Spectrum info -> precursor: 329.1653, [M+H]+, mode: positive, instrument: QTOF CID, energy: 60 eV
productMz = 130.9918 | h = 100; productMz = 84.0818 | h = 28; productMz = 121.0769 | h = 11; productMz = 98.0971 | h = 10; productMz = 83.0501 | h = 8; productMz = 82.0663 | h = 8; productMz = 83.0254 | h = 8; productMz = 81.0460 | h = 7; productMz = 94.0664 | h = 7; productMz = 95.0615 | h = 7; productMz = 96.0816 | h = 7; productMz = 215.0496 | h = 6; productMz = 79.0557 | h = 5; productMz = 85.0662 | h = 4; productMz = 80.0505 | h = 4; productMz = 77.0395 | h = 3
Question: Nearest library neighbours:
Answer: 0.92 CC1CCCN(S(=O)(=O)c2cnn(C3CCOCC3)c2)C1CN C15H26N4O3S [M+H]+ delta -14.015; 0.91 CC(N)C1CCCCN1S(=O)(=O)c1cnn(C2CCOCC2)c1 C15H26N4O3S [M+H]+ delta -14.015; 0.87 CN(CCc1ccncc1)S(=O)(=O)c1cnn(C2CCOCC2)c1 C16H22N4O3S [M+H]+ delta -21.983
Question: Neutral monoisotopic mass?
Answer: 328.1569
Question: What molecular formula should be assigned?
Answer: C14H24N4O3S
Question: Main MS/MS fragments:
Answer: 130.9918 C3H3N2O2S+, 121.0769 C7H9N2+, 98.0971 C6H12N+, 94.0664 C6H8N+, 84.0818 C5H10N+, 83.0501 C5H7O+, 82.0663 C5H8N+, 81.0460 C4H5N2+
Question: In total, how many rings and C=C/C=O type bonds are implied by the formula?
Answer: 5
Question: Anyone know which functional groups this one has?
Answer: primary amine, sulfonamide, piperidine, pyrazole
Question: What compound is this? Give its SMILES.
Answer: NCC1CCCCN1S(=O)(=O)c1cnn(C2CCOCC2)c1
